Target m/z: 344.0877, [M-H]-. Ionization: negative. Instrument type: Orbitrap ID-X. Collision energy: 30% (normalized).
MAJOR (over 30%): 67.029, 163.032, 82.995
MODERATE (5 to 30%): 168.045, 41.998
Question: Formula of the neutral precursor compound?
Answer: C17H16FN3O2S
Question: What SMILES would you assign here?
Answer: COc1ccc(C(=O)NCC(c2cccs2)n2cccn2)cc1F
